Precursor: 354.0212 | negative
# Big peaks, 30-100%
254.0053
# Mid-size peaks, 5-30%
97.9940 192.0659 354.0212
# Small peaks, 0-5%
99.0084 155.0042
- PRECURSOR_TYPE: [M-H]-
- Which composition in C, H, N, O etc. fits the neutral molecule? C13H13N3O5S2
- Assign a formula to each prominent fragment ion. 254.0053 C9H8N3O2S2-; 192.0659 C10H10NO3-; 155.0042 C6H5NO2S-; 97.9940 C3H2N2S-
- Total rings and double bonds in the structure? 9
- Present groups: carboxylic acid, amide, sulfonamide, benzene ring, thiazole
- Structural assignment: O=C(O)CCC(=O)Nc1ccc(S(=O)(=O)Nc2nccs2)cc1
- Name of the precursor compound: succinylsulfathiazole
- Which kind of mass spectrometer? Orbitrap ID-X
- Which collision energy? NCE 20%
